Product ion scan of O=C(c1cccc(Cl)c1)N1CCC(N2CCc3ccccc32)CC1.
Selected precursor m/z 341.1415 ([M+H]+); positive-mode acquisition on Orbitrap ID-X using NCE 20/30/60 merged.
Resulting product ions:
strong (>30%): 138.9945 222.0683 341.1414
medium (5-30%): 120.0807 132.0808
weak (<5%): 129.0100 158.0965 168.0212
